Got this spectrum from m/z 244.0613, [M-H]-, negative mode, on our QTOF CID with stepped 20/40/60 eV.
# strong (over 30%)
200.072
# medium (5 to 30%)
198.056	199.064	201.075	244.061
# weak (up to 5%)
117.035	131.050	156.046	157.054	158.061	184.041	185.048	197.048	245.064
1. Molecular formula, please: C13H11NO4
2. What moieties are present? carboxylic acid; phenol; benzene ring; pyridine
3. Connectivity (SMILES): Cc1[nH]c(=O)c(C(=O)O)cc1-c1ccc(O)cc1
